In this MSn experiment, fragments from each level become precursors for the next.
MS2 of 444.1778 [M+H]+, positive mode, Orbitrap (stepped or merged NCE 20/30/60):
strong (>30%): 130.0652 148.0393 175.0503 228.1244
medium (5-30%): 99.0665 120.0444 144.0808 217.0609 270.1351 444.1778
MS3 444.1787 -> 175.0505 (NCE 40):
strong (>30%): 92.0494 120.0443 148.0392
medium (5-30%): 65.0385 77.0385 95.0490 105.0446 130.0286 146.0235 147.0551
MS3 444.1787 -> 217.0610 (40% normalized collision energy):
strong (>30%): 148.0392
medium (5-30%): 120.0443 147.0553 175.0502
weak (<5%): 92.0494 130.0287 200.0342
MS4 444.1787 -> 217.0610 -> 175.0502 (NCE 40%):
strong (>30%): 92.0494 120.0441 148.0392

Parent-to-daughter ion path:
C23H22N7O3+ -(C14H15N5O)-> C9H7N2O2+
C23H22N7O3+ -(C12H13N5)-> C11H9N2O3+ -(C2H2O)-> C9H7N2O2+
- Which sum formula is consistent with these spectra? C23H21N7O3
- Canonical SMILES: C(=O)(CC1NC(=O)c2ccccc2NC1=O)Nc1n[nH]c(CCc2c[nH]c3ccccc23)n1
